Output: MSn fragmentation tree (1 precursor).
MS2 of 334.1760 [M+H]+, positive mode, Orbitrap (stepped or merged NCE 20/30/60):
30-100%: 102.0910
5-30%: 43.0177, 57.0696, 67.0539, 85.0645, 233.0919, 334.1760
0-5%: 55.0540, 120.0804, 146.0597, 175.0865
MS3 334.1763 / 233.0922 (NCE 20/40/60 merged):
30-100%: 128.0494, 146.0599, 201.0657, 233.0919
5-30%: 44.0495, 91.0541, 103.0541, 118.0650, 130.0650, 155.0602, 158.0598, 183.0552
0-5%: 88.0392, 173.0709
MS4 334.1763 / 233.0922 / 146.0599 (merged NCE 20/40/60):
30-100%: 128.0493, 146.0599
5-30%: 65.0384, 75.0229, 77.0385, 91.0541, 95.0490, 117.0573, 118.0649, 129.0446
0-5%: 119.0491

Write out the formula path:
C17H24N3O4+, minus C5H11NO gives C12H13N2O3+, minus C3H5NO2 gives C9H8NO+
formula: C17H23N3O4
smiles: COC(=O)N1CCc2ccc(NC(=O)NC3CCOCC3)cc2C1
